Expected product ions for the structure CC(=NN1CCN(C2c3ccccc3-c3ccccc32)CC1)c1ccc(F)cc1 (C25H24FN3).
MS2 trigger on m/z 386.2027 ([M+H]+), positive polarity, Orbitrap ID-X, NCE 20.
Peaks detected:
83.0603 (8), 84.0682 (5), 138.0715 (14), 165.0701 (100), 220.1248 (17), 221.1326 (13), 249.1390 (7), 386.2035 (10)
